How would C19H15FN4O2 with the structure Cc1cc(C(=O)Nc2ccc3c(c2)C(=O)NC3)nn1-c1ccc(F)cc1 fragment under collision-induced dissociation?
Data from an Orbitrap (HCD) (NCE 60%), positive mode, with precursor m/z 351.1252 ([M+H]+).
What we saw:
• 58.065 3
• 107.029 3
• 121.045 2
• 128.050 2
• 132.044 2 [C8H6NO+]
• 134.040 27
• 136.056 3
• 148.056 16
• 155.060 2 [C10H7N2+]
• 160.043 66 [C9H5FN2+]
• 174.059 5 [C10H7FN2+]
• 175.050 3 [C9H7N2O2+]
• 175.067 5 [C10H8FN2+]
• 203.062 4 [C11H8FN2O+]
• 221.072 100
